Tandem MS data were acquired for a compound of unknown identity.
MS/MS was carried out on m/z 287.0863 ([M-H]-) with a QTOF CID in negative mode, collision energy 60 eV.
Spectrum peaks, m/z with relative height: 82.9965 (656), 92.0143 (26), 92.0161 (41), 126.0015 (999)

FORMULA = C15H16N2O2S
SMILES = CCc1cc(NC(=O)c2ccc(C(N)=O)s2)ccc1C
